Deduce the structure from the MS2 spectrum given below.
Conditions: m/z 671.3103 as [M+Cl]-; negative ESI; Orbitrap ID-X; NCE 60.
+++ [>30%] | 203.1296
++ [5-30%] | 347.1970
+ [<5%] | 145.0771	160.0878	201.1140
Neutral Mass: 636.3437
Formula: C38H40N10
Rdbe: 24
Smiles: Cc1ccc2nc(CN(CCN(Cc3nc4ccc(C)cc4[nH]3)Cc3nc4ccc(C)cc4[nH]3)Cc3nc4ccc(C)cc4[nH]3)[nH]c2c1
